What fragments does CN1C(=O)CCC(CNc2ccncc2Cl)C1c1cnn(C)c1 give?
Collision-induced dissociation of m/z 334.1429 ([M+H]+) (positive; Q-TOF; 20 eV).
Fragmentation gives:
Intense, >30%: 334.143 [C16H21ClN5O+]	194.129 [C10H16N3O+]	141.022 [C6H6ClN2+]
Moderate, 5-30%: 206.129 [C11H16N3O+]
Faint, <5%: 175.087 [C10H11N2O+]	163.087 [C9H11N2O+]	133.076 [C8H9N2+]
CCS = 182.5
